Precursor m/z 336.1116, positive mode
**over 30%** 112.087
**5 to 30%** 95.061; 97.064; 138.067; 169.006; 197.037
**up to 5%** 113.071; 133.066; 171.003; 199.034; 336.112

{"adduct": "[M+H]+", "candidate_formulas": "C16H18ClN3O3 (+2.0 ppm), C11H19Cl2N7O (+4.5 ppm), C10H20ClF2N3O5 (-4.9 ppm), C9H23ClN3O6P (+9.0 ppm), C13H19ClF5NO (-9.6 ppm); 73 CHNOPSFCl formulas within 10 ppm", "formula": "C16H18ClN3O3", "fragments": "197.037 C10H10ClO2+; 169.006 C8H6ClO2+; 138.067 C6H8N3O+; 112.087 C5H10N3+; 95.061 C5H7N2+", "rdbe": "9", "smiles": "Cc1cc(NC(=O)Cc2cc(Cl)c3c(c2)OCCCO3)n(C)n1", "instrument": "Bruker timsTOF Pro 2", "collision_energy": "40 eV", "ccs": "182.1"}
